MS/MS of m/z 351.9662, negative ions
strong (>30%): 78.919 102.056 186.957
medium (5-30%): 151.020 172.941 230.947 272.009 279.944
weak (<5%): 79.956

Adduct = [M-H]-
Formula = C11H13BrFNO4S
Fragments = 279.944 C8H8BrFNO2S-; 186.957 C7H5BrF-; 172.941 C6H3BrF-; 102.056 C4H8NO2-; 78.919 Br-
Smiles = c1cc(CS(=O)(=O)N(C)C(C)C(=O)O)cc(F)c1Br
Instrument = Bruker timsTOF Pro 2
Collision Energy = 40 eV
Ccs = 164.8
